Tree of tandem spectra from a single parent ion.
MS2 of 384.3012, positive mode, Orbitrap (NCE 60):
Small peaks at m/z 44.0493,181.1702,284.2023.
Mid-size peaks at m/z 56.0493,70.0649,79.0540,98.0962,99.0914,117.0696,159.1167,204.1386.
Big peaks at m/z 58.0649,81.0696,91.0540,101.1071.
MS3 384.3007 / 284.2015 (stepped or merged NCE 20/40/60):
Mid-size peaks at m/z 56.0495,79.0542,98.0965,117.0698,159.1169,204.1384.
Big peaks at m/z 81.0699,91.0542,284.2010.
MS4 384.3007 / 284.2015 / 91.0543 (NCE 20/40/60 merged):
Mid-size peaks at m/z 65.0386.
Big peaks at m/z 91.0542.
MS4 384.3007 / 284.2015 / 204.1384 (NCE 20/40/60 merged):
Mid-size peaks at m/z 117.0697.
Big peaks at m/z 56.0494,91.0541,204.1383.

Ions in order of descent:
C24H38N3O+, minus C5H12N2 gives C19H26NO+, minus C12H19NO gives C7H7+
C24H38N3O+, minus C5H12N2 gives C19H26NO+, minus C6H8 gives C13H18NO+
- Precursor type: [M+H]+
- Provide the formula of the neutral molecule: C24H37N3O
- In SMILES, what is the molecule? CN1CCN(C2CCC(NC(=O)C3CCC(c4ccccc4)CC3)CC2)CC1
